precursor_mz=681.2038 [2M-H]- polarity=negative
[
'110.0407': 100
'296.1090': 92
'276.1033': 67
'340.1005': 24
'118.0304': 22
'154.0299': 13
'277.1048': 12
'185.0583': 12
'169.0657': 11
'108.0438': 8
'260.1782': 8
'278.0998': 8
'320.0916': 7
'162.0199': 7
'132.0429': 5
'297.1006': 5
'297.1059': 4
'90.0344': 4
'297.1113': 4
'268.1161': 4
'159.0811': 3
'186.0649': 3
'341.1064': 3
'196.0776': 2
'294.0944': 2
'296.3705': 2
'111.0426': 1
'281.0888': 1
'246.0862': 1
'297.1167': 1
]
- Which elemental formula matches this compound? C19H16FNO4
- Fragmentation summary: 296.1090 C18H15FNO2-; 276.1033 C18H14NO2-; 110.0407 C6H5FN-
- What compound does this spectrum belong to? 3-{[(3'R,4S)-2,3-dihydrospiro[1-benzopyran-4,1'-cyclopropan]-3'-yl]amido}-4-fluorobenzoic acid
- SMILES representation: c1(NC(=O)C2CC23CCOc2ccccc23)cc(C(=O)O)ccc1F
- Instrument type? Bruker timsTOF Pro 2
- CE: 60 eV
- Collision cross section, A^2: 243.2
